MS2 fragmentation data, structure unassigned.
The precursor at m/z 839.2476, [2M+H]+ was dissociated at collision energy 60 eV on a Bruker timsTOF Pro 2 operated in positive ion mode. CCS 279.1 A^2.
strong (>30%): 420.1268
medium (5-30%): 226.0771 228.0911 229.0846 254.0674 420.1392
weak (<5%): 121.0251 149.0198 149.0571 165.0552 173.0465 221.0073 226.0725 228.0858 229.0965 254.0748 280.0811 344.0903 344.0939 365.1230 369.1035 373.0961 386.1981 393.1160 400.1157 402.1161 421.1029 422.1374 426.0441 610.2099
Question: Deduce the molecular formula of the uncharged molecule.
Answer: C19H16F3N5O3
Question: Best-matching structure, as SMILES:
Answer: c1(-n2ncc3c(=O)[nH]cnc32)ccc(NC(=O)C2C3CCC(O3)C2C(F)(F)F)cc1
